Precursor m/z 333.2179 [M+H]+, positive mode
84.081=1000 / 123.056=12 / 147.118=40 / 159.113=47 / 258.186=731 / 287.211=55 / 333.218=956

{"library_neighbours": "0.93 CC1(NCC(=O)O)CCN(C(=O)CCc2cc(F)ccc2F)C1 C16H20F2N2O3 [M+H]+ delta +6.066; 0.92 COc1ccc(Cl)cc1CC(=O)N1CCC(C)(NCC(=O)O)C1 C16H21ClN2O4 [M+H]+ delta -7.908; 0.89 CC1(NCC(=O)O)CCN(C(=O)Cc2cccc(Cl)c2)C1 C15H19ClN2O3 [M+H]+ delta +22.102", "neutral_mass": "332.2100", "candidate_formulas": "C19H28N2O3 (+1.9 ppm), C14H29ClN6O (+4.5 ppm), C16H32N2O3S (-8.2 ppm), C14H26F2N6O (-9.0 ppm); 19 CHNOPSFCl formulas within 10 ppm", "formula": "C19H28N2O3", "precursor_ion": "C19H29N2O3+", "groups": "carboxylic acid; amide; secondary amine; benzene ring; pyrrolidine", "smiles": "CCCCc1ccc(CC(=O)N2CCC(C)(NCC(=O)O)C2)cc1", "name": "2-({1-[2-(4-butylphenyl)acetyl]-3-methylpyrrolidin-3-yl}amino)acetic acid", "instrument": "Bruker timsTOF Pro 2", "collision_energy": "20 eV", "ccs": "186.5"}
